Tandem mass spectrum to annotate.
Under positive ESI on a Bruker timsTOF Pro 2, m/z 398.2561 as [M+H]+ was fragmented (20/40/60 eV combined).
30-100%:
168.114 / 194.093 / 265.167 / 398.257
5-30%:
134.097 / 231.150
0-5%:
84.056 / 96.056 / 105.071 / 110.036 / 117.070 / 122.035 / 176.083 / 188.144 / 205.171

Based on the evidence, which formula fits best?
C22H31N5O2
What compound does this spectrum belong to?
1-[2-methyl-2-(1,2,3,4-tetrahydroisoquinolin-2-yl)propyl]-3-{1-[(oxolan-3-yl)methyl]-1H-pyrazol-5-yl}urea
Annotated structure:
CC(C)(CNC(=O)Nc1ccnn1CC1CCOC1)N1CCc2ccccc2C1
